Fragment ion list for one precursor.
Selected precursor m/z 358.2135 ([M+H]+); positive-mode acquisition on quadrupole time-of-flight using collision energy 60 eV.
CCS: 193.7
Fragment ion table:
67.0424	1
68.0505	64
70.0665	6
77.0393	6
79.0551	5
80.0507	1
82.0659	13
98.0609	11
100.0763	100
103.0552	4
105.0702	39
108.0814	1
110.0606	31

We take [M+H]+, so the intact neutral weighs 358.2135 - 1.0073 = 357.2062 Da.
Of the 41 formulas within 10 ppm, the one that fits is C20H27N3O3 (+2.7 ppm, RDBE 9).
Key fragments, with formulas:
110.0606 C6H8NO+, loss of C14H20N2O2
105.0702 C8H9+, loss of C12H19N3O3
100.0763 C5H10NO+, loss of C15H18N2O2
98.0609 C5H8NO+, loss of C15H20N2O2
82.0659 C5H8N+, loss of C15H20N2O3
79.0551 C6H7+, loss of C14H21N3O3
77.0393 C6H5+, loss of C14H23N3O3; phenyl
70.0665 C4H8N+, loss of C16H20N2O3; pyrrolinium (proline/pyrrolidine immonium)
68.0505 C4H6N+, loss of C16H22N2O3
Annotation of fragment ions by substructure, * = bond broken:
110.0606 *Cc1c(C)noc1C
105.0702 *Cc1cccc(C)c1
98.0609 *c1c(C)noc1C
82.0659 *CN1CCC(*)C1
These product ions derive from Cc1cccc(CNC(=O)CN2CCC(OCc3c(C)noc3C)C2)c1, molecular formula C20H27N3O3.
